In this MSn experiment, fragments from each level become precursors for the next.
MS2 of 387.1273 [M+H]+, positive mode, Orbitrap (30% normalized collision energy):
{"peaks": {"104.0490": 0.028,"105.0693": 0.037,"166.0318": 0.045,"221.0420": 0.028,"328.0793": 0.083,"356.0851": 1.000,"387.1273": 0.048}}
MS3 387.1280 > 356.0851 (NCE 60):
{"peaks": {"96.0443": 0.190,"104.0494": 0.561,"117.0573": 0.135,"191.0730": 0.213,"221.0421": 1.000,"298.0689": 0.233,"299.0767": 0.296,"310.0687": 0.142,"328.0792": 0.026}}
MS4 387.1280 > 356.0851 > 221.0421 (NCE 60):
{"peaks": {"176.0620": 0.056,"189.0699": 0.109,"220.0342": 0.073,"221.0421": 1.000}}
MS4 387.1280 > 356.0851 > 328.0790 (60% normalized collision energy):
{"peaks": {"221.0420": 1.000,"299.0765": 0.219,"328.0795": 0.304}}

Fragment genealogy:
C22H19N4OS+ -(CH5N)-> C21H14N3OS+ -(N2)-> C21H14NOS+
Formula: C22H18N4OS
Smiles: CNC(=O)c1ccccc1Sc1ccc2c(C=Cc3ccccn3)n[nH]c2c1
Name: Axitinib
